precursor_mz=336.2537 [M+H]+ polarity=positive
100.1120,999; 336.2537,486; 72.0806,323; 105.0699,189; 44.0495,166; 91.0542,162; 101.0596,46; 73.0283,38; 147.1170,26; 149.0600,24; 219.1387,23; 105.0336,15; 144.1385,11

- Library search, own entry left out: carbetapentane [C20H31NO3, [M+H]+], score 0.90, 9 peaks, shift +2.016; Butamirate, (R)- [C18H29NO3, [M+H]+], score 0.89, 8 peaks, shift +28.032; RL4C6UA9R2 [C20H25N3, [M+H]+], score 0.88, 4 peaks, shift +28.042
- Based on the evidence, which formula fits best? C20H33NO3
- Annotated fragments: 101.0596 C5H9O2+; 100.1120 C6H14N+; 73.0283 C3H5O2+; 72.0806 C4H10N+; 44.0495 C2H6N+
- Identify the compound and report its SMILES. CCN(CC)CCOCCOC(=O)C(CC)(CC)c1ccccc1
- Give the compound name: Oxeladin
- Instrument: Orbitrap ID-X
- Collision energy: merged NCE 20/45/60
